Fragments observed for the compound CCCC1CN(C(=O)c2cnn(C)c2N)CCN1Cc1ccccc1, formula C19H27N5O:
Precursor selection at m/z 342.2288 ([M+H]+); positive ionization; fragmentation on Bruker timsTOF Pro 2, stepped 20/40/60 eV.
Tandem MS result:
- 91.0550 | 13 "C7H7+"
- 124.0512 | 100 "C5H6N3O+"
- 219.1862 | 25 "C14H23N2+"
- 235.1560 | 3 "C12H19N4O+"
- 257.1403 | 3 "C14H17N4O+"
- 342.2296 | 26 "C19H28N5O+"
CCS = 187.1
